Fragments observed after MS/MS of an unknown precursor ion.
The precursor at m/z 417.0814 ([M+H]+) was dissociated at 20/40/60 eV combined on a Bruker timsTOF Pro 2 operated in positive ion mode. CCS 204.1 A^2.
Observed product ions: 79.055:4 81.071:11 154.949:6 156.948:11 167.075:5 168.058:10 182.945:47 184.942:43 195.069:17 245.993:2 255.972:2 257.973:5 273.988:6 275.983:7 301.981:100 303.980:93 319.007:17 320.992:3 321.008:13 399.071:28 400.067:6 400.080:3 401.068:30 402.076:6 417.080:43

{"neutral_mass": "416.0736", "precursor_ion": "C20H22BrN2O3+", "fragments": "399.071 C20H20BrN2O2+; 319.007 C14H12BrN2O2+; 301.981 C14H9BrNO2+; 195.069 C13H9NO+; 182.945 C7H4BrO+; 168.058 C12H8O+; 154.949 C6H4Br+; 81.071 C6H9+", "neutral_losses": "H2O (water) to 399.071", "formula": "C20H21BrN2O3", "rdbe": "11", "groups": "amide, alcohol, benzene ring, aryl bromide", "smiles": "O=C(Nc1cccc(C(=O)NC2CCC(O)CC2)c1)c1cccc(Br)c1"}
